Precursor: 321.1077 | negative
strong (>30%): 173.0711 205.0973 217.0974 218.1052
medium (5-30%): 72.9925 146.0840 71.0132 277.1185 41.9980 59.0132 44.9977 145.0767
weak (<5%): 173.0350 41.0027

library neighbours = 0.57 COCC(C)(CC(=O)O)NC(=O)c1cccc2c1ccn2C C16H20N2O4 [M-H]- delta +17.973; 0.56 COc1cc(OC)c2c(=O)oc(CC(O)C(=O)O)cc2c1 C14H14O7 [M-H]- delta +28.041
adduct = [M-H]-
neutral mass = 322.1165
formula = C15H18N2O6
groups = carboxylic acid; amide; methoxy; carbamate; benzene ring
smiles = COC(=O)N1CCCc2cc(NC(=O)COCC(=O)O)ccc21
name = (2-{[1-(methoxycarbonyl)-1,2,3,4-tetrahydroquinolin-6-yl]amino}-2-oxoethoxy)acetic acid
instrument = Orbitrap ID-X
collision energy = NCE 60%
